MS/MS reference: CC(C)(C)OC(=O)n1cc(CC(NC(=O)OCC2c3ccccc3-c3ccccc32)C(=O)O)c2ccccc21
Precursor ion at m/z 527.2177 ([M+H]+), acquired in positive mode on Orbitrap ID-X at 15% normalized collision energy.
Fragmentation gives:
<mz_array>159.0917 179.0858 187.0866 188.0709 205.0975 231.0771 249.0878 427.1665</mz_array>
<intensity_array>4 72 3 69 100 5 29 9</intensity_array>
